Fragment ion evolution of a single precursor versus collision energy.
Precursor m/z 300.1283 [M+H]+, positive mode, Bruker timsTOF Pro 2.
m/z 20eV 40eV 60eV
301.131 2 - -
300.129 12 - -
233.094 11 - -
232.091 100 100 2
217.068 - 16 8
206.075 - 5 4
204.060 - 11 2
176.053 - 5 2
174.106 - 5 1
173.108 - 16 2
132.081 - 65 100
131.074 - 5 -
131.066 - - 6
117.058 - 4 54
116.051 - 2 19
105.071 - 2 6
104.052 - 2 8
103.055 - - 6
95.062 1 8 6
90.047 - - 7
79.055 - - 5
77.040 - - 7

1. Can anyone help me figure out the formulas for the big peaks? 232.091 C12H14N3S+; 217.068 C11H11N3S+; 204.060 C10H10N3S+
2. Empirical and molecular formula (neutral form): C15H17N5S
3. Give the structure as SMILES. CCc1ccc(-c2nnc(SCCn3cccn3)[nH]2)cc1
4. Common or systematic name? 3-(4-ethylphenyl)-5-{[2-(1H-pyrazol-1-yl)ethyl]sulfanyl}-4H-1,2,4-triazole
